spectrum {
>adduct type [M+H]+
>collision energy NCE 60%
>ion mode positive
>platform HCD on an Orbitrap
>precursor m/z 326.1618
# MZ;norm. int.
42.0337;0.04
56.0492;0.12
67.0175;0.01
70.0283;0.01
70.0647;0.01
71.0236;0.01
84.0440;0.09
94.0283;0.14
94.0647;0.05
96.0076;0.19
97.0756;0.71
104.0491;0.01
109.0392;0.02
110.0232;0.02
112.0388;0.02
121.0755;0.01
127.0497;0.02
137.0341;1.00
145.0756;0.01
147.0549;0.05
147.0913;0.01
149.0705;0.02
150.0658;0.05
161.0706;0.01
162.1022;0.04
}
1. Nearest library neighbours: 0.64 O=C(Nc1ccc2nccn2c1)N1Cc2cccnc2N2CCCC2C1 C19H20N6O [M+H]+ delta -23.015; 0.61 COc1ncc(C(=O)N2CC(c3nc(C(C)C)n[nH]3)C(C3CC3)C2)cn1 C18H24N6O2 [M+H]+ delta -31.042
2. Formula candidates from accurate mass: C9H21ClFN9O (+1.1 ppm), C17H19N5O2 (+2.0 ppm), C15H24N3O3P (-3.1 ppm), C13H27NO6S (-4.3 ppm); 15 CHNOPSFCl formulas within 5 ppm
3. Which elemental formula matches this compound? C17H19N5O2
4. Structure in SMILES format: CC1=C(C(=O)Nc2ccccc2)C(c2cn(C)nc2C)NC(=O)N1
5. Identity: 4-(1,3-dimethyl-1H-pyrazol-4-yl)-6-methyl-2-oxo-N-phenyl-1,2,3,4-tetrahydro-5-pyrimidinecarboxamide
